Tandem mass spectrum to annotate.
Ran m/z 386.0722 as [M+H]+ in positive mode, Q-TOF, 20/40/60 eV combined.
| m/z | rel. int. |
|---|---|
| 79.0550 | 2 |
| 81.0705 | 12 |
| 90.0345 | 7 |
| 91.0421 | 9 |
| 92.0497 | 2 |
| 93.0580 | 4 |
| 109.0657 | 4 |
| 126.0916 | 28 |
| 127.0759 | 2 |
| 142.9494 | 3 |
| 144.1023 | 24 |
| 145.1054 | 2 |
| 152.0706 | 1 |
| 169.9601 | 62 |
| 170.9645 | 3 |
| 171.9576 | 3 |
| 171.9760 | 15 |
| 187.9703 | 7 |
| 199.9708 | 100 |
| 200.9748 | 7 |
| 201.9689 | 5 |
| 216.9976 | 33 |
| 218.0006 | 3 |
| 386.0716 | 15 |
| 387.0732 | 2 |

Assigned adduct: [M+H]+. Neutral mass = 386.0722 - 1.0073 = 385.0649 Da.
Elemental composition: C15H20BrN3O4, +3.1 ppm, RDBE 7.
Fragment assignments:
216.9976 C7H10BrN2O+, loss of C8H11NO3
199.9708 C7H7BrNO+, loss of C8H14N2O3
171.9760 C6H7BrN+, loss of C9H14N2O4
169.9601 C6H5BrN+, loss of C9H16N2O4
144.1023 C7H14NO2+, loss of C8H7BrN2O2
126.0916 C7H12NO+, loss of C8H9BrN2O3
91.0421 C6H5N+, loss of C9H16BrN2O4
90.0345 C6H4N+, loss of C9H17BrN2O4
81.0705 C6H9+, loss of C9H12BrN3O4
Likely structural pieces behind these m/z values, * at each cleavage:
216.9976 *NCc1cc(Br)cnc1OC
199.9708 *Cc1cc(Br)cnc1OC
171.9760 *Cc1cc(Br)cnc1*
169.9601 *Cc1cc(Br)cnc1*
Output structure COc1ncc(Br)cc1CNC(=O)NC1CCC(C(=O)O)CC1, formula C15H20BrN3O4.
Stereochemistry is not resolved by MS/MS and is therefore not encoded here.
